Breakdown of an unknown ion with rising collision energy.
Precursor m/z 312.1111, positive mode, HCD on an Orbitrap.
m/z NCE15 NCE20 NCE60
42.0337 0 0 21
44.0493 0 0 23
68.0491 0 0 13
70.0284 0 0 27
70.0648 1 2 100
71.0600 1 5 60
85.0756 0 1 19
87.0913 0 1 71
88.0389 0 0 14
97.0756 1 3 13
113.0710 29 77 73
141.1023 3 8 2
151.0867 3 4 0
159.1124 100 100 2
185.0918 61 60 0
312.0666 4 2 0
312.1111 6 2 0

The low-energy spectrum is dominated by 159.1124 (C7H15N2O2+), the high-energy spectrum by 70.0648 (C4H8N+).
Adduct: [M+H]+
Fragments: 185.0918 C8H13N2O3+, 159.1124 C7H15N2O2+, 113.0710 C5H9N2O+, 97.0756 C5H9N2+, 88.0389 C3H6NO2+, 87.0913 C4H11N2+, 85.0756 C4H9N2+, 71.0600 C3H7N2+
Formula: C14H18ClN3O3
Name: ethyl 4-[(3-chlorophenyl)carbamoyl]piperazine-1-carboxylate
Smiles: c1(NC(=O)N2CCN(C(=O)OCC)CC2)cccc(Cl)c1
